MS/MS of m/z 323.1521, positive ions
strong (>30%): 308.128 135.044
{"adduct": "[M]+", "candidate_formulas": "C12H23ClFN5O2 (+0.7 ppm), C20H21NO3 (+1.6 ppm), C10H19F2N7O3 (+2.8 ppm); 16 CHNOPSFCl formulas within 5 ppm", "formula": "C20H21NO3", "precursor_ion": "C20H21NO3+", "fragments": "308.128 C19H18NO3+, 135.044 C8H7O2+", "rdbe": "11", "instrument": "Orbitrap ID-X", "collision_energy": "NCE 30"}
